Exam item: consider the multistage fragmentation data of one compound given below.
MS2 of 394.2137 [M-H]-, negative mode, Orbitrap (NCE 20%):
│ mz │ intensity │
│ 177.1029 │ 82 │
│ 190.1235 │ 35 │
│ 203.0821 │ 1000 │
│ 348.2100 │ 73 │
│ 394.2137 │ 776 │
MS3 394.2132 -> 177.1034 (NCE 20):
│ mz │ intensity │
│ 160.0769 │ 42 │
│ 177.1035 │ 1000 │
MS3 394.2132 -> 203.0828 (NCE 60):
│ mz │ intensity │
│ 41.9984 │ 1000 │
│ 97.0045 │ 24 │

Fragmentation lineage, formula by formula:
C23H28N3O3- -(C13H15NO2)-> C10H13N2O-
C23H28N3O3- -(C12H17NO)-> C11H11N2O2-
Which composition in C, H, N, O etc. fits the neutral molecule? C23H29N3O3. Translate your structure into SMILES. CC(NC(=O)C(c1ccccc1)N1CCC(O)CC1)C(=O)NCc1ccccc1.
